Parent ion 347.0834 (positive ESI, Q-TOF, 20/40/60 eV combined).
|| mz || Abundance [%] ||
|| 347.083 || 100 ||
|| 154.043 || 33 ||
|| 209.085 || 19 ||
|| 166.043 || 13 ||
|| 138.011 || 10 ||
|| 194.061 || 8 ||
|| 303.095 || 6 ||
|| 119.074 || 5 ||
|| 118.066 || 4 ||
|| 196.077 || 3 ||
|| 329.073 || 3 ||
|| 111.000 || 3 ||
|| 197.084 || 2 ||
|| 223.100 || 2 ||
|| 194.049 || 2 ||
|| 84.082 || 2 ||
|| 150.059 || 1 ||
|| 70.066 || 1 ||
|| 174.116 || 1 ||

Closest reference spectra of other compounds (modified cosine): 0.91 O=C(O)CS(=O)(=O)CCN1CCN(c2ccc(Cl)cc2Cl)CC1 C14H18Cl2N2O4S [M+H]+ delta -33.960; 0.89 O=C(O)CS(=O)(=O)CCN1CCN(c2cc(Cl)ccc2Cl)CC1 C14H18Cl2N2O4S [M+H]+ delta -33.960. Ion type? [M+H]+. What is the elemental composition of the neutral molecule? C14H19ClN2O4S. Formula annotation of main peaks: 303.095 C13H20ClN2O2S+; 166.043 C9H9ClN+; 154.043 C8H9ClN+; 138.011 C7H5ClN+; 119.074 C8H9N+; 118.066 C8H8N+. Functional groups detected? carboxylic acid, sulfone, tertiary amine, aniline nitrogen, benzene ring, piperazine, aryl chloride. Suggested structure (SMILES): O=S(=O)(CCN1CCN(c2ccc(Cl)cc2)CC1)CC(=O)O.
